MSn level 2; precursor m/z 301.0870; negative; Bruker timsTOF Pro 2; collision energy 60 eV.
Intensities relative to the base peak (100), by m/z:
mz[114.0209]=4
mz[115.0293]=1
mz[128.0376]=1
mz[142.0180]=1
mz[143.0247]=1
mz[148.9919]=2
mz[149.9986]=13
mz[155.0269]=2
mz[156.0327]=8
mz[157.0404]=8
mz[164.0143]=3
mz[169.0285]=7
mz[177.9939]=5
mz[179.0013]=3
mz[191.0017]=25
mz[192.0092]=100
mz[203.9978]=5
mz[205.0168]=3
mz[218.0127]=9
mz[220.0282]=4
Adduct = [M-H]-
Formula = C15H15ClN4O
Smiles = N#CC1CCN(Cc2nc3ccc(Cl)cc3c(=O)[nH]2)CC1
